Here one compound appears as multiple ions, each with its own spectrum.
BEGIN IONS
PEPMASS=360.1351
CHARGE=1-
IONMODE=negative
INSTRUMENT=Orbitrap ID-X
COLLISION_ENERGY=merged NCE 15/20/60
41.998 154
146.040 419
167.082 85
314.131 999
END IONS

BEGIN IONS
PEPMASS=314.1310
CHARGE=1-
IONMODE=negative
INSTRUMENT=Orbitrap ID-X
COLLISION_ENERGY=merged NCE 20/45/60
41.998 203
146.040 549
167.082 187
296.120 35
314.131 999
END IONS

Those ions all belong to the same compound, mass 315.1369 from 360.1351 as [M+HCOO]-, 315.1383 from 314.1310 as [M-H]-.
{"formula": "C17H18FN3O2", "fragments": "from the [M+HCOO]- precursor, 314.131 C17H17FN3O2-, 167.082 C8H11N2O2-, 146.040 C9H5FN-, 41.998 CNO-", "smiles": "O=C(N)C1(NC(=O)c2cnc3ccc(F)cc3c2)CCCCC1"}
